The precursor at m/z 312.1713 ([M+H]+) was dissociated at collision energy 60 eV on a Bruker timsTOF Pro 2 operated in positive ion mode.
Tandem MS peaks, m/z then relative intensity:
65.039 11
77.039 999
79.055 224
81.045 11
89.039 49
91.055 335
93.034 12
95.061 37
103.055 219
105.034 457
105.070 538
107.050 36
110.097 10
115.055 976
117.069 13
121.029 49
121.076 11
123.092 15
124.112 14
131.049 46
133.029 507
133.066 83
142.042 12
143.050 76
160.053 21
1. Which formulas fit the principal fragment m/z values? 133.029 C8H5O2+, 115.055 C9H7+, 105.070 C8H9+, 105.034 C7H5O+, 77.039 C6H5+
2. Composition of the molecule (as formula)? C18H21N3O2
3. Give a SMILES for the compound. O=C(c1ccccc1OC1CC1)N1CCCC(c2ncc[nH]2)C1
4. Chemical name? 1-(2-cyclopropoxybenzoyl)-3-(1H-imidazol-2-yl)piperidine
